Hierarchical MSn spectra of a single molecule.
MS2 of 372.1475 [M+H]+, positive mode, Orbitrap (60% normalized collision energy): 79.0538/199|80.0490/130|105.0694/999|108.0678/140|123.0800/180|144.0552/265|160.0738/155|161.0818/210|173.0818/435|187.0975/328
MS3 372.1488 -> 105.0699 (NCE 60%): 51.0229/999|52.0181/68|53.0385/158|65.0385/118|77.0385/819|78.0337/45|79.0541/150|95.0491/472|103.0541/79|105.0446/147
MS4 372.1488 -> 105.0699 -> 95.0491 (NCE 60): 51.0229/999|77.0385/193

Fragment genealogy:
C18H22N5O2S+ -(C10H13N5O2S)-> C8H9+
1. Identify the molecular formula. C18H21N5O2S
2. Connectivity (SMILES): c1(NCCNS(=O)(=O)c2cc(C)ccc2C)ccc(-n2cccc2)nn1
